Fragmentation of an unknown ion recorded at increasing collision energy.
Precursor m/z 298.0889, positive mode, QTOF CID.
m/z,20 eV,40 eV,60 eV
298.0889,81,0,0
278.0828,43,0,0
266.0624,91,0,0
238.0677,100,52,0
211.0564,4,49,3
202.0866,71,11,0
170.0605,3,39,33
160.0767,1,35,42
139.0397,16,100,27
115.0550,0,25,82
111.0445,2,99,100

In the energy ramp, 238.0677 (C12H10F2NO2+) starts as the base peak and 111.0445 (C6H7O2+) ends as it.
Anyone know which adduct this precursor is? [M+H]+. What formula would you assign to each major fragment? 278.0828 C14H13FNO4+, 266.0624 C13H10F2NO3+, 238.0677 C12H10F2NO2+, 202.0866 C12H12NO2+, 170.0605 C11H8NO+, 111.0445 C6H7O2+. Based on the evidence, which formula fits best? C14H13F2NO4. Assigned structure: COCc1ccc(C(=O)Nc2cccc(OC(F)F)c2)o1. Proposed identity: N-[3-(difluoromethoxy)phenyl]-5-(methoxymethyl)furan-2-carboxamide.
